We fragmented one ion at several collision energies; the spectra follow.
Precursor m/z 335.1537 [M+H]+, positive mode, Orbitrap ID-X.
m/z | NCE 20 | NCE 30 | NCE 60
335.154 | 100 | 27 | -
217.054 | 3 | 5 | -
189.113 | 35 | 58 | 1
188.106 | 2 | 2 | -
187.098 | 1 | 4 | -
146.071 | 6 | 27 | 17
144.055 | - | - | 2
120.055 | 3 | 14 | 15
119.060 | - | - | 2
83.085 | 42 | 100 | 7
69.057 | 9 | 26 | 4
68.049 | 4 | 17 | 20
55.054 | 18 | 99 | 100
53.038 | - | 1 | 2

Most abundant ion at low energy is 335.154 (C16H23N4O2S+); at high energy it is 55.054 (C4H7+).
{"formula": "C16H22N4O2S", "smiles": "C1CCCC1CS(=O)(=O)N1CCN(c2cc(C#N)ccn2)CC1"}
